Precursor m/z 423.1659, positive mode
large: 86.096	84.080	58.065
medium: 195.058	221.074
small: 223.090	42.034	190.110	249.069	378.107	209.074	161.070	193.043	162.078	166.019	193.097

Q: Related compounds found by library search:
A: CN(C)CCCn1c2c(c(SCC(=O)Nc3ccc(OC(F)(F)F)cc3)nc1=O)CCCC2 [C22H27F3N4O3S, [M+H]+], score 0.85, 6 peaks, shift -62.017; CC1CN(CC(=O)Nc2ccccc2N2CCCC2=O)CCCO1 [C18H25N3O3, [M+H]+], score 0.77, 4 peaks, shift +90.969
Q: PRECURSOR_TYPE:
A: [M+H]+
Q: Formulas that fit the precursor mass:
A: C20H24F2N4O2S (-0.4 ppm), C18H27FO10 (-0.5 ppm), C23H23FN4OS (+2.3 ppm), C15H24F6N4OS (+2.7 ppm), C20H27N2O6P (-4.9 ppm); 92 CHNOPSFCl formulas within 5 ppm
Q: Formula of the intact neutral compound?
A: C20H24F2N4O2S
Q: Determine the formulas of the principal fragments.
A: 223.090 C11H15N2OS+; 221.074 C11H13N2OS+; 195.058 C9H11N2OS+; 86.096 C5H12N+; 84.080 C5H10N+; 58.065 C3H8N+; 42.034 C2H4N+
Q: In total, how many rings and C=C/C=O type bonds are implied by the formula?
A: 10
Q: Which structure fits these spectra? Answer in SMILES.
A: CN(C)CCCn1c2c(c(SCC(=O)Nc3ccc(F)cc3F)nc1=O)CCC2
Q: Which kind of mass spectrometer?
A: Orbitrap ID-X
Q: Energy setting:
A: NCE 60
